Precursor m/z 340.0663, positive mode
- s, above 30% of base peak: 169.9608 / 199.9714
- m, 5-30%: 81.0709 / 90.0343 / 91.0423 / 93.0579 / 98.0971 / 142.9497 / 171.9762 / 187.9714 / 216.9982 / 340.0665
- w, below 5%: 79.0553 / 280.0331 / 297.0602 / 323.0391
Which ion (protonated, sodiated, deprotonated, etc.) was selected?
[M+H]+
Monoisotopic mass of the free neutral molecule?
339.0582
Which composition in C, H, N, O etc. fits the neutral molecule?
C14H18BrN3O2
Fragmentation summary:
199.9714 C7H7BrNO+, 169.9608 C6H5BrN+, 98.0971 C6H12N+
Double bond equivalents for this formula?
7
Putative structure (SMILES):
COc1ncc(Br)cc1CNC(=O)NCC1=CCCC1
Q: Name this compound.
1-[(5-bromo-2-methoxypyridin-3-yl)methyl]-3-[(cyclopent-1-en-1-yl)methyl]urea
Instrument:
Bruker timsTOF Pro 2
Energy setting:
20/40/60 eV combined
CCS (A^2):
168.8
